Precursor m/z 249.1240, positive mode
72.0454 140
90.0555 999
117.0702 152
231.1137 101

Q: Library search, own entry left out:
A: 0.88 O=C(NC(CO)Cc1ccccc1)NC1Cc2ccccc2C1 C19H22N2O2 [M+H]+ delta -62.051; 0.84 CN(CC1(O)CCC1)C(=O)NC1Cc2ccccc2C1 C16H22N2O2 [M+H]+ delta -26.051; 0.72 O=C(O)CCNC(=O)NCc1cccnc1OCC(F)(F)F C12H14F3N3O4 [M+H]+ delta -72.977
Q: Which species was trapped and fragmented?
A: [M+H]+
Q: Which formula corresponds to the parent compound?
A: C13H16N2O3
Q: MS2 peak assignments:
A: 231.1137 C13H15N2O2+, 117.0702 C9H9+, 90.0555 C3H8NO2+, 72.0454 C3H6NO+
Q: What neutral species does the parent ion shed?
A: H2O (water) to 231.1137
Q: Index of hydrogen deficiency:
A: 7
Q: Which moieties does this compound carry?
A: carboxylic acid, urea, benzene ring
Q: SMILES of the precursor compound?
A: O=C(O)CCNC(=O)NC1Cc2ccccc2C1
Q: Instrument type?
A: Bruker timsTOF Pro 2
Q: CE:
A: 20 eV
Q: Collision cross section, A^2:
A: 155.2
